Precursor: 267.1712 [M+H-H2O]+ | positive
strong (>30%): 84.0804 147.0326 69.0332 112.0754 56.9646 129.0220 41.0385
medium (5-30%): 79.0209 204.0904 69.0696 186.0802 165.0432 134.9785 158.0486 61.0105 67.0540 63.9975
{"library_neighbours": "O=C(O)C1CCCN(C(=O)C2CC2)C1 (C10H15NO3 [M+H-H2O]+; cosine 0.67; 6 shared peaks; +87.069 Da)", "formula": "C14H24N2O4", "fragments": "204.0904 C11H12N2O2+, 186.0802 C11H10N2O+, 147.0326 C8H5NO2+, 41.0385 C3H5+", "smiles": "CC(O)(CO)CNC(=O)C1CCCN(C(=O)C2CC2)C1", "name": "1-cyclopropanecarbonyl-N-(2,3-dihydroxy-2-methylpropyl)piperidine-3-carboxamide", "instrument": "Orbitrap ID-X", "collision_energy": "NCE 60%"}
